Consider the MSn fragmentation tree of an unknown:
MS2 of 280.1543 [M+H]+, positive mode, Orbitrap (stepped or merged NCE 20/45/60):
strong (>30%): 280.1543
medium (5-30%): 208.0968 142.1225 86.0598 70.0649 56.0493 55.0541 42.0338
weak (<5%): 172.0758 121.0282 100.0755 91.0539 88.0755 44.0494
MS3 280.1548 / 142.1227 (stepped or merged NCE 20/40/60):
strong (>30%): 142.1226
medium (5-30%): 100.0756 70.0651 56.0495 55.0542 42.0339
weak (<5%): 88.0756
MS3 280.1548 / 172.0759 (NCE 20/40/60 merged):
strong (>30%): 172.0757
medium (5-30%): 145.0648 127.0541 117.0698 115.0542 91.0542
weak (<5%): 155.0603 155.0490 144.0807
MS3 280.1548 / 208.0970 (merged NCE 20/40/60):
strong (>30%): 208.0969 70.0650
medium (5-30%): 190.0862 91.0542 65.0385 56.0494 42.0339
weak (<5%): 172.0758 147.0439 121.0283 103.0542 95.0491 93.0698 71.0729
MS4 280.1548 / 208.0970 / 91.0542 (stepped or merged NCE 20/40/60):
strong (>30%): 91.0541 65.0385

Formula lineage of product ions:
C15H22NO4+, minus C7H6O3 gives C8H16NO+
C15H22NO4+, minus C4H12O3 gives C11H10NO+
C15H22NO4+, minus C4H8O gives C11H14NO3+, minus C4H7NO3 gives C7H7+
From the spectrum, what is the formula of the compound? C15H21NO4
Which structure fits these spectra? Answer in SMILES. CCC1COCCN1CCOc1cccc(C(=O)O)c1
